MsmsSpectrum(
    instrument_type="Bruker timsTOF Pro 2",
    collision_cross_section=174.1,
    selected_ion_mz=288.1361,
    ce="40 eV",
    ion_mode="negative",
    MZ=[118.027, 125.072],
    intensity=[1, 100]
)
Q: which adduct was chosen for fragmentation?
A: [M-H]-
Q: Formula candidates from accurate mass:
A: C15H19N3O3 (+2.5 ppm), C14H24ClNO3 (-3.8 ppm), C13H16FN7 (-6.0 ppm), C12H23N3O3S (-9.1 ppm); 20 CHNOPSFCl formulas within 10 ppm
Q: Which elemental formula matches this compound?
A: C15H19N3O3
Q: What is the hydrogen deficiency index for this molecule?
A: 8
Q: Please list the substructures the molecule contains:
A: amide; benzene ring
Q: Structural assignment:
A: CCOc1ccc(-c2nonc2NC(=O)CC(C)C)cc1
